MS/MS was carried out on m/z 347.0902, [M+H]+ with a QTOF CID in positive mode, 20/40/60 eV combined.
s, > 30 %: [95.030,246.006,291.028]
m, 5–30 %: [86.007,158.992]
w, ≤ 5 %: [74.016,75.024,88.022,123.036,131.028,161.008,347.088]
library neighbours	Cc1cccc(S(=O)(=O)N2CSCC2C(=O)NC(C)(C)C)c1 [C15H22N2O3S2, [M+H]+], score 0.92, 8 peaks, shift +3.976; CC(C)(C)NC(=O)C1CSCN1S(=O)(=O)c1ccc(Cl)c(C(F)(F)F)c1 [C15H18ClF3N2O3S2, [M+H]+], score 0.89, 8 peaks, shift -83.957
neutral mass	346.0821
formula	C14H19FN2O3S2
precursor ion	C14H20FN2O3S2+
fragments	291.028 C10H12FN2O3S2+, 246.006 C9H9FNO2S2+, 158.992 C6H4FO2S+, 95.030 C6H4F+, 88.022 C3H6NS+
smiles	CC(C)(C)NC(=O)C1CSCN1S(=O)(=O)c1cccc(F)c1
